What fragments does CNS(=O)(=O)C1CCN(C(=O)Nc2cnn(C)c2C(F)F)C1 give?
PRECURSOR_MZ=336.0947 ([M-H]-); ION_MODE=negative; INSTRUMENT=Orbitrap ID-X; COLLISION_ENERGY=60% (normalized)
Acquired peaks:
Low abundance (0-5%): m/z 107.9756
Less abundant (5-30%): m/z 63.9619; 64.9698; 92.9884; 163.0541
Abundant (30-100%): m/z 93.9963
